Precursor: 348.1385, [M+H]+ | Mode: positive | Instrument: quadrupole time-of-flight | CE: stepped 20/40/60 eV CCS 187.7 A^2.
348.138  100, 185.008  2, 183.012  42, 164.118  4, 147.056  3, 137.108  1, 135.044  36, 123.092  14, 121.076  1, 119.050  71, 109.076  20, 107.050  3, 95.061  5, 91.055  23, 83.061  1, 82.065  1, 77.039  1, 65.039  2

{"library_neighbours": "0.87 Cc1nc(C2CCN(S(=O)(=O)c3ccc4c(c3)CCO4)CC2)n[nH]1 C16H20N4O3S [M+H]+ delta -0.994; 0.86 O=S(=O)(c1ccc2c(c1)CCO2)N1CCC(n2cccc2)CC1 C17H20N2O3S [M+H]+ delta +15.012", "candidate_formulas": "C9H23ClFN7O2S (+1.7 ppm), C17H21N3O3S (+2.5 ppm), C15H23F2N3S2 (+3.1 ppm); 73 CHNOPSFCl formulas within 10 ppm", "formula": "C17H21N3O3S", "diagnostic_ions": "91.055 = benzyl/tropylium", "smiles": "Cn1nccc1C1CCN(S(=O)(=O)c2ccc3c(c2)CCO3)CC1", "name": "1-(2,3-dihydro-1-benzofuran-5-sulfonyl)-4-(1-methyl-1H-pyrazol-5-yl)piperidine"}
